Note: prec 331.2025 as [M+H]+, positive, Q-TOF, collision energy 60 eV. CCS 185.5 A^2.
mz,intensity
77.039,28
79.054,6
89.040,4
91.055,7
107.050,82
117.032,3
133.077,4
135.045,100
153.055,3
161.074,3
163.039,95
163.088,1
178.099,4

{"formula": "C19H26N2O3", "smiles": "Cc1cc(C(=O)O)ccc1C(=O)NC1CCN(C2CCCCC2)C1"}
